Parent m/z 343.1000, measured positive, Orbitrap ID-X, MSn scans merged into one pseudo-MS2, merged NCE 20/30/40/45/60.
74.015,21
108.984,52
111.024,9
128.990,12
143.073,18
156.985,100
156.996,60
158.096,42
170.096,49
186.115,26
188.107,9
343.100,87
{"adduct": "[M+H]+", "formula": "C19H16ClFN2O", "smiles": "Cn1cc2c3c(cccc31)CN(C(=O)c1cc(F)ccc1Cl)CC2", "name": "(2-CHLORO-5-FLUOROPHENYL)(1-METHYL-1,3,4,6-TETRAHYDRO-5H-AZEPINO[5,4,3-CD]INDOL-5-YL)METHANONE"}
